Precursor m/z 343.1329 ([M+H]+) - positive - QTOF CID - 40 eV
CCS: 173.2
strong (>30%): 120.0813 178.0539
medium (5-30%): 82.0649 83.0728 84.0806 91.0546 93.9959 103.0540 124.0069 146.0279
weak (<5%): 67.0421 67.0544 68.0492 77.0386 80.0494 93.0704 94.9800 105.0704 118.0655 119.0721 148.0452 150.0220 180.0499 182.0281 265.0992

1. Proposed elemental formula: C15H22N2O5S
2. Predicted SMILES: COC1CCN(S(=O)(=O)NC(Cc2ccccc2)C(=O)O)CC1
